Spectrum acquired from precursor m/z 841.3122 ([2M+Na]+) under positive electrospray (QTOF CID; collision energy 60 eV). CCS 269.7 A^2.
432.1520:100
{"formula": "C20H22F3N3O3"}
